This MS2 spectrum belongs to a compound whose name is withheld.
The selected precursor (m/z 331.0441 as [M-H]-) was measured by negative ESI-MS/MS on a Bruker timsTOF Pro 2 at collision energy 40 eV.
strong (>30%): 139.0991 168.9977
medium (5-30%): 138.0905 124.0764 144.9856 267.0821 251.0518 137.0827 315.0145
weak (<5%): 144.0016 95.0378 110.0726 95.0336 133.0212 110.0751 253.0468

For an [M-H]- ion, the uncharged species has mass 331.0441 + 1.0073 = 332.0514 Da.
Elemental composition C12H14ClFN4O2S (+1.1 ppm, RDBE 7), picked from 105 formulas within 10 ppm.
Product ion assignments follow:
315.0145 C11H9ClFN4O2S-, loss of CH4
139.0991 C6H11N4-, loss of C6H2ClFO2S
137.0827 C6H9N4-, loss of C6H4ClFO2S
Fragment-to-structure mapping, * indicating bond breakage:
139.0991 *Nc1nc(C(C)C)nn1C
137.0827 *Nc1nc(C(C)C)nn1C
Annotation: CC(C)c1nc(NS(=O)(=O)c2cc(F)ccc2Cl)n(C)n1, C12H14ClFN4O2S
